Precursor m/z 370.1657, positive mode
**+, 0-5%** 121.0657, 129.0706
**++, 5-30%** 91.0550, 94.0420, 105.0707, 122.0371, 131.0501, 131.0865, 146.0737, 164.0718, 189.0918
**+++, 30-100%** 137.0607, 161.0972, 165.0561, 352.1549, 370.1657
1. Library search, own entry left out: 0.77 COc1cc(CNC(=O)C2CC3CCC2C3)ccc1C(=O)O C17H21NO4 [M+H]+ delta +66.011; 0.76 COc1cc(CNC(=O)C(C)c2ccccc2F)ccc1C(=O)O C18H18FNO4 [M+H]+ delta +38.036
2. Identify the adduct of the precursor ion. [M+H]+
3. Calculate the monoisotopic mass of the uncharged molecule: 369.1576
4. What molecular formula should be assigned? C21H23NO5
5. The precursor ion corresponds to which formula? C21H24NO5+
6. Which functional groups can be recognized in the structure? carboxylic acid; amide; methoxy; benzene ring
7. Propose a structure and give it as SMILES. COc1cc(C2(C(=O)NCc3ccc(C(=O)O)c(OC)c3)CC2)ccc1C
8. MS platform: Bruker timsTOF Pro 2
9. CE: stepped 20/40/60 eV
10. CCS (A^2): 197.5
